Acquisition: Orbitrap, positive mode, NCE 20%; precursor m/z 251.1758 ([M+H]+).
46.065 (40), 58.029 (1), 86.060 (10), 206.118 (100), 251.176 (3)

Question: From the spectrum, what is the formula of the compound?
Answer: C14H22N2O2
Question: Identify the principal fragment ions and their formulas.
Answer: 206.118 C12H16NO2+, 86.060 C4H8NO+, 46.065 C2H8N+
Question: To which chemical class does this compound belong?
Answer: Benzene and substituted derivatives / Phenoxy compounds
Question: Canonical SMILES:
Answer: CCN(C)C(=O)Oc1cccc(C(C)N(C)C)c1
Question: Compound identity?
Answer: rivastigmine
